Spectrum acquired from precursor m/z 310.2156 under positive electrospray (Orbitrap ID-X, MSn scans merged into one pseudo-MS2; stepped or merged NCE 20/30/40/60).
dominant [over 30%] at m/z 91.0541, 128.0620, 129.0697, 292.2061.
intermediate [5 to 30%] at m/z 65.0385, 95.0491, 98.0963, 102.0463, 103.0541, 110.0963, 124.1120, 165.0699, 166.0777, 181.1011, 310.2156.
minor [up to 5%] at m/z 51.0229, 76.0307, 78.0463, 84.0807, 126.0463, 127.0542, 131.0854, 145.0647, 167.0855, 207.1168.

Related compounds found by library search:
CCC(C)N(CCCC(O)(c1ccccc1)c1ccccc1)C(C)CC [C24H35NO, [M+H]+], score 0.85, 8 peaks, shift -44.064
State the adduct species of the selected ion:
[M+H]+
Possible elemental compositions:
C13H31N3O3S (-0.9 ppm), C11H25F2N7O (-1.8 ppm), C21H27NO (-3.0 ppm); 8 CHNOPSFCl formulas within 5 ppm
Give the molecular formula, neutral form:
C21H27NO
From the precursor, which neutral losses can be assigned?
H2O (water) to 292.2061
What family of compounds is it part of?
Benzene and substituted derivatives / Diphenylmethanes
SMILES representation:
OC(CCCN1CCCCC1)(c1ccccc1)c1ccccc1
So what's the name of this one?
Diphenidol
